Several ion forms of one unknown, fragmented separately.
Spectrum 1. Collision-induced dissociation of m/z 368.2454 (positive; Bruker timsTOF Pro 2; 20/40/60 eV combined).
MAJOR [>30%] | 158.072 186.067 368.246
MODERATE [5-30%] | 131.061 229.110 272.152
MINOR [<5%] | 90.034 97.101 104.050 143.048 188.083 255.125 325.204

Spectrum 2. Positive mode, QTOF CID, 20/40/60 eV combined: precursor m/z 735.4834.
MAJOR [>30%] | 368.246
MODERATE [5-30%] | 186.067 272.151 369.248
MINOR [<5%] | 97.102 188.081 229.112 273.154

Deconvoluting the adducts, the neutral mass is 367.2381 from 368.2454 as [M+H]+; 367.2381 from 735.4834 as [2M+H]+.
Composition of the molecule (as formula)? C21H29N5O
Annotate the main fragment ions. from the [2M+H]+ precursor, 368.246 C21H30N5O+, 272.151 C14H18N5O+, 186.067 C10H8N3O+
Identify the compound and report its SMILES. CC1CCC(N2CCN(C(=O)c3cncc(-c4cnn(C)c4)c3)CC2)CC1
